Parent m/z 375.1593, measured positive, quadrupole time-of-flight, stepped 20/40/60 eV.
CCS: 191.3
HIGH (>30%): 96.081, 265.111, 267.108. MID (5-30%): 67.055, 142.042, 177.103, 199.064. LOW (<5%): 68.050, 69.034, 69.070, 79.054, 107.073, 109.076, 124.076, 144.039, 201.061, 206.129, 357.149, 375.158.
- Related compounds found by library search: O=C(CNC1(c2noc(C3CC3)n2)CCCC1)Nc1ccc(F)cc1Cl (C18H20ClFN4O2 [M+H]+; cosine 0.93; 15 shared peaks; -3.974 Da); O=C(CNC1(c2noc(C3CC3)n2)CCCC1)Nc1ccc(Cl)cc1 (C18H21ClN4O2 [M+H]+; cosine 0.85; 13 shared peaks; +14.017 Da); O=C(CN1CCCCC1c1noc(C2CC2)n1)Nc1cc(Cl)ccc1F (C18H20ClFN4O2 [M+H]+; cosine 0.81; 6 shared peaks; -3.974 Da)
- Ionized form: [M+H]+
- Candidate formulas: C19H23ClN4O2 (+2.9 ppm), C14H20F6N4O (-5.6 ppm), C14H23ClF4N4O (+6.3 ppm); 99 CHNOPSFCl formulas within 10 ppm
- Which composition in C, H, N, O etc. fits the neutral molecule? C19H23ClN4O2
- Major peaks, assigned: 265.111 C14H18ClN2O+; 177.103 C10H13N2O+; 142.042 C7H9ClN+; 96.081 C6H10N+; 67.055 C5H7+
- List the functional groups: amide; secondary amine; benzene ring; aryl chloride
- Report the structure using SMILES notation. c1cc(C)c(Cl)cc1NC(=O)CNC1(c2noc(C3CC3)n2)CCCC1
- Chemical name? N-(3-chloro-4-methylphenyl)-2-{[1-(5-cyclopropyl-1,2,4-oxadiazol-3-yl)cyclopentyl]amino}acetamide
